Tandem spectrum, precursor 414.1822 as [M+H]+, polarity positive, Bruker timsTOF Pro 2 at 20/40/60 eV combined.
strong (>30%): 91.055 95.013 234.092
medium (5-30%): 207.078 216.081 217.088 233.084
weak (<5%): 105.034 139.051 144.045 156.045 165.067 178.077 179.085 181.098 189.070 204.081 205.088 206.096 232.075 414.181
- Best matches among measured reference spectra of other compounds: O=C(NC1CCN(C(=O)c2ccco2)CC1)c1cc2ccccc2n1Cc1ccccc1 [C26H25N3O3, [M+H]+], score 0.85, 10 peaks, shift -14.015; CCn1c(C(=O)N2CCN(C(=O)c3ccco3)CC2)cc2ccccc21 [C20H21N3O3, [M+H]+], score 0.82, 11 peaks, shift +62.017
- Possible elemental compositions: C25H23N3O3 (+2.4 ppm), C17H34Cl2N3O2P (-4.0 ppm), C25H23F4N (-4.2 ppm); 117 CHNOPSFCl formulas within 10 ppm
- Neutral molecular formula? C25H23N3O3
- Annotate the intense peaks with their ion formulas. 234.092 C16H12NO+; 233.084 C16H11NO+; 216.081 C16H10N+; 207.078 C10H11N2O3+; 206.096 C15H12N+; 139.051 C6H7N2O2+; 95.013 C5H3O2+; 91.055 C7H7+
- What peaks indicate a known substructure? 91.055 = benzyl/tropylium
- Tentative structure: c1cccc2cc(C(=O)N3CCN(C(=O)c4ccco4)CC3)n(Cc3ccccc3)c12
